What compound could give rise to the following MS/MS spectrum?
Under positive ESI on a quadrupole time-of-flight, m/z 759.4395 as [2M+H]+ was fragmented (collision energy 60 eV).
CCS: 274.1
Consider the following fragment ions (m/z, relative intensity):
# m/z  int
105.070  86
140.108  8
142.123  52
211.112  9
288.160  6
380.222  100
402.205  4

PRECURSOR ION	C48H59N2O6+
FRAGMENTS	380.222 C24H30NO3+, 288.160 C17H22NO3+, 211.112 C15H15O+, 142.123 C8H16NO+, 140.108 C8H14NO+, 105.070 C8H9+
FORMULA	C24H29NO3
GROUPS	amide, benzene ring, pyrrolidine
SMILES	Cc1cccc(COc2cccc(CC(=O)N3CCC4(CCCOC4)C3)c2)c1
NAME	2-{3-[(3-methylphenyl)methoxy]phenyl}-1-{7-oxa-2-azaspiro[4.5]decan-2-yl}ethan-1-one
